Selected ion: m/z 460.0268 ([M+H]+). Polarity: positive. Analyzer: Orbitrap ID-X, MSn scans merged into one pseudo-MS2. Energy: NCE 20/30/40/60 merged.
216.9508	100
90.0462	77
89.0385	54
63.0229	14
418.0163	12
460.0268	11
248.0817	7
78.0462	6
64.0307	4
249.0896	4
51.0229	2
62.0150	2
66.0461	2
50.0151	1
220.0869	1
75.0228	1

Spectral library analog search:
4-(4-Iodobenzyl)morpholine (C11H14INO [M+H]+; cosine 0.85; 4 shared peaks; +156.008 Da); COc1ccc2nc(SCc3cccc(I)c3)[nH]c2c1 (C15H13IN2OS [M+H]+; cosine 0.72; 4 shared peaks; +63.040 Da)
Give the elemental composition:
C18H14IN5O2
Best-matching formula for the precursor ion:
C18H15IN5O2+
Functional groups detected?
amide, benzene ring, imidazole
Connectivity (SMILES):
CC(=O)Nc1nonc1-c1nc2ccccc2n1Cc1cccc(I)c1
